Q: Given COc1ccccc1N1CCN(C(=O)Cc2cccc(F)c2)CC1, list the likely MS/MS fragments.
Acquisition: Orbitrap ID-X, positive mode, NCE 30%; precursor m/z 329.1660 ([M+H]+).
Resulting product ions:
# +++ over 30%
193.1333 [C11H17N2O+]; 206.0975 [C12H13FNO+]; 286.1239 [C17H17FNO2+]; 329.1655 [C19H22FN2O2+]
# ++ 5 to 30%
70.0650 [C4H8N+]; 109.0447 [C7H6F+]; 140.0818; 150.0912 [C9H12NO+]
# + up to 5%
180.0819 [C10H11FNO+]; 190.0900 [C11H11FN2+]; 191.1177 [C11H15N2O+]; 287.0743
